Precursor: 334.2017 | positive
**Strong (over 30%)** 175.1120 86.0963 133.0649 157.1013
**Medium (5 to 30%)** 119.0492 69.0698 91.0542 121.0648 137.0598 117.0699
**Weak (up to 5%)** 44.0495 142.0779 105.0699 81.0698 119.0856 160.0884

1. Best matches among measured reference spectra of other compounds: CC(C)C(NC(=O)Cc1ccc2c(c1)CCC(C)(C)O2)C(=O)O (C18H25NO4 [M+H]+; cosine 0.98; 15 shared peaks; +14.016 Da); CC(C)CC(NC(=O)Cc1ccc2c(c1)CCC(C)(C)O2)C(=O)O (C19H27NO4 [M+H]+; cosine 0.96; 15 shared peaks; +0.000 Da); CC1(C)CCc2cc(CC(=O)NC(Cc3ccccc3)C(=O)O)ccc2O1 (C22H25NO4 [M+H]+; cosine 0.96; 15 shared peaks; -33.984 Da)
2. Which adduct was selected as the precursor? [M+H]+
3. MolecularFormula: C19H27NO4
4. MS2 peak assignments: 175.1120 C12H15O+; 157.1013 C12H13+; 133.0649 C9H9O+; 119.0492 C8H7O+; 86.0963 C5H12N+
5. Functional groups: carboxylic acid, amide, benzene ring
6. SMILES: c1c(CC(=O)NC(C(=O)O)C(C)CC)ccc2c1CCC(C)(C)O2
7. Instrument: Orbitrap ID-X
8. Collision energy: NCE 60
